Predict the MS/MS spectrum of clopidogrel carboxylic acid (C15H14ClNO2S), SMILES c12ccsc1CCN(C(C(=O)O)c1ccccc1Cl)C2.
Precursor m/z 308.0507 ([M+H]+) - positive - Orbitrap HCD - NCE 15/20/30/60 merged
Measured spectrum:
INTENSE [over 30%]:
125.0152, 141.0101, 169.0051, 198.0317, 308.0501
MODERATE [5 to 30%]:
113.0152, 140.0261, 152.0261
